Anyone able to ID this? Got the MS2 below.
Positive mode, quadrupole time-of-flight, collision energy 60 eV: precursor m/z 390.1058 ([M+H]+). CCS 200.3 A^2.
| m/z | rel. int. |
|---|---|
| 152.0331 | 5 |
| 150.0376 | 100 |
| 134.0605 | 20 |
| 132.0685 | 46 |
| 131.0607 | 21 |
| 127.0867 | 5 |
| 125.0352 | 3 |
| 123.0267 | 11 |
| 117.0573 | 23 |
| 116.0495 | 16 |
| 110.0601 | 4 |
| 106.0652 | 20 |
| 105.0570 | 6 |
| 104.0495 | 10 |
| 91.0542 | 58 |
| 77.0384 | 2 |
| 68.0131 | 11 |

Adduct [M+H]+ -> M = 390.1058 - 1.0073 = 389.0985 Da
157 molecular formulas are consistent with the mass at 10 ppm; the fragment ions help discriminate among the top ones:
C17H19N5O2S2 +1.3 ppm, 99%
C14H20FN5O3S2 -1.6 ppm, 99%
C16H21ClFN3O3S +2.3 ppm, 99%
Tie-break: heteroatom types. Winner C17H19N5O2S2 (+1.3 ppm, RDBE 11); runner-up C14H20FN5O3S2 needs more element kinds.
Interpreting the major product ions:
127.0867 C6H11N2O+, loss of C11H9N3OS2
110.0601 C6H8NO+, loss of C11H12N4OS2
106.0652 C7H8N+, loss of C10H12N4O2S2
105.0570 C7H7N+, loss of C10H13N4O2S2
104.0495 C7H6N+, loss of C10H14N4O2S2
91.0542 C7H7+, loss of C10H13N5O2S2
68.0131 C3H2NO+, loss of C14H18N4OS2
ID: Cc1ccccc1Nc1nnc(SCC(=O)Nc2cc(C(C)C)no2)s1  FORMULA: C17H19N5O2S2
